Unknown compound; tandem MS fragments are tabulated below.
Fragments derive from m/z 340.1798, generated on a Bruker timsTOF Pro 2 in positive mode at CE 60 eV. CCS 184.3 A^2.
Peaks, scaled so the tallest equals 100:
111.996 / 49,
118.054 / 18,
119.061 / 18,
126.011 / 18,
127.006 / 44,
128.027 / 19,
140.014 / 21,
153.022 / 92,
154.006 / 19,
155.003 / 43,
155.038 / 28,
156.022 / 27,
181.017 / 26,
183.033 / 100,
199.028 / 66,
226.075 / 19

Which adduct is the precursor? [M+H]+. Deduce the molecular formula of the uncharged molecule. C17H26ClN3O2. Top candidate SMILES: CN(C)C(=O)c1cnc(NCCOC2CCCCCC2)c(Cl)c1. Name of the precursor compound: 5-chloro-6-{[2-(cycloheptyloxy)ethyl]amino}-N,N-dimethylpyridine-3-carboxamide.
